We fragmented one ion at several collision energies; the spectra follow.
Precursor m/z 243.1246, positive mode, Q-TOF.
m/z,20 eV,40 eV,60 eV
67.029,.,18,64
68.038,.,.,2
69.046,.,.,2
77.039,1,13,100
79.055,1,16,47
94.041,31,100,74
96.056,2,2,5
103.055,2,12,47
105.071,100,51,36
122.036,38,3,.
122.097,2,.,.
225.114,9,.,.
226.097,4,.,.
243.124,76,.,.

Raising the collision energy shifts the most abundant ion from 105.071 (C8H9+) to 77.039 (C6H5+).
Q: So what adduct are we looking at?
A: [M+H]+
Q: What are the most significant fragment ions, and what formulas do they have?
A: 122.036 C5H4N3O+, 105.071 C8H9+, 103.055 C8H7+, 94.041 C4H4N3+, 79.055 C6H7+, 77.039 C6H5+
Q: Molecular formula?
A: C13H14N4O
Q: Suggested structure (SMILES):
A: Nc1nccnc1C(=O)NCCc1ccccc1
